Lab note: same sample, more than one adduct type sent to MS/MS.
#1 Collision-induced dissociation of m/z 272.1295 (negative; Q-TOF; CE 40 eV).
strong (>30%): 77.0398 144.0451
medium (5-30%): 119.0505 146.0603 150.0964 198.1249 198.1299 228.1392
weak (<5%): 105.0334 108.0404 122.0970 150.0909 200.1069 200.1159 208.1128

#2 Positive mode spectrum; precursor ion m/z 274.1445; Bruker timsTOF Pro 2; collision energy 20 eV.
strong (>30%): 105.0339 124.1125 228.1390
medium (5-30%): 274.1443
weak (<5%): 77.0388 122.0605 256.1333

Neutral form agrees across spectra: 273.1368 from 272.1295 as [M-H]-, 273.1372 from 274.1445 as [M+H]+.
{"formula": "C16H19NO3", "fragments": "from the [M+H]+ precursor, 228.1390 C15H18NO+, 124.1125 C8H14N+, 105.0339 C7H5O+, 77.0388 C6H5+", "smiles": "O=C(O)C1CC2CCCCC2N1C(=O)c1ccccc1"}
